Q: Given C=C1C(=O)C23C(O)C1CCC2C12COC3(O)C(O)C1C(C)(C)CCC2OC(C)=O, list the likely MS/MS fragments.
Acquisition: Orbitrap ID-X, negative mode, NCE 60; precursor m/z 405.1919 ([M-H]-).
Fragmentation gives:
<pre>
59.0132:100 <C2H3O2->
135.0444:5 <C8H7O2->
137.0965:4 <C9H13O->
201.0918:5 <C13H13O2->
229.0852:4 <C14H13O3->
243.1377:9 <C16H19O2->
253.1223:4 <C17H17O2->
253.1581:4
267.1382:3 <C18H19O2->
271.1331:10 <C17H19O3->
281.1539:5 <C19H21O2->
309.1482:7 <C20H21O3->
</pre>
